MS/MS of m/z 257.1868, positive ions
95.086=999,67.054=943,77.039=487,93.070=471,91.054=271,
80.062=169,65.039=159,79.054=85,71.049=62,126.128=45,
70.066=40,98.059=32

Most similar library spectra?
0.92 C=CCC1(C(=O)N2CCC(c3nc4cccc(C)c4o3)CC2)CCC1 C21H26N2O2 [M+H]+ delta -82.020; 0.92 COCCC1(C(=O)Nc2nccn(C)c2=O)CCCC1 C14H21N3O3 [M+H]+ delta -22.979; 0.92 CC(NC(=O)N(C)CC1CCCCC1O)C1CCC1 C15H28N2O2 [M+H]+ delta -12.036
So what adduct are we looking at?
[M+H]+
Exact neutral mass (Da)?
256.1787
Predicted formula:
C13H24N2O3
Predicted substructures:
alcohol, urea
Molecule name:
1-[(2-hydroxycyclohexyl)methyl]-1-methyl-3-(oxolan-3-yl)urea
Assigned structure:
CN(CC1CCCCC1O)C(=O)NC1CCOC1
MS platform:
Bruker timsTOF Pro 2
Energy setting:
60 eV
CCS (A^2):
158.7
